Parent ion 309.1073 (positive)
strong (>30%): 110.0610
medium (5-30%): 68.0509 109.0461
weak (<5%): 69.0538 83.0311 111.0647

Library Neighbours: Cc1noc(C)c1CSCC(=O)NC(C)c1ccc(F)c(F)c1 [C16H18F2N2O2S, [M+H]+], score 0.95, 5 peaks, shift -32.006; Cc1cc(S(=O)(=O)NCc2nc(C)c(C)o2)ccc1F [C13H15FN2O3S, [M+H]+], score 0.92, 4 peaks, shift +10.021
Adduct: [M+H]+
Formula: C15H17FN2O2S
Smiles: Cc1noc(C)c1CSCC(=O)NCc1ccc(F)cc1
Instrument: Bruker timsTOF Pro 2
Collision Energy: 40 eV
Ccs: 161.0
